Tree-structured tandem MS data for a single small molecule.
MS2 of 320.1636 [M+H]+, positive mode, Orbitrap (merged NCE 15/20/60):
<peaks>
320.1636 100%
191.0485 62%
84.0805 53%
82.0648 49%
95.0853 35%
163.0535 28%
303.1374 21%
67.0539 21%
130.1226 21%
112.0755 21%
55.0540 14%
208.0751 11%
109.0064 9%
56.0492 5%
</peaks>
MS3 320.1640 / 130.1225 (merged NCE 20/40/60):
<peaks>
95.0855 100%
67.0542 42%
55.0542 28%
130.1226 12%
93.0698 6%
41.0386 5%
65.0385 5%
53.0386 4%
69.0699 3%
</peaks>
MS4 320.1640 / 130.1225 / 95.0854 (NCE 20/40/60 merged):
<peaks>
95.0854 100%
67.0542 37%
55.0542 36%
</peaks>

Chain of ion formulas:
C13H26N3O4S+, minus C6H10N2O3S gives C7H16NO+, minus H5NO gives C7H11+
Anyone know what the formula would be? C13H25N3O4S. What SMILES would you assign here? NS(=O)(=O)N1CCC(C(=O)NC2CCC(CO)CC2)CC1.
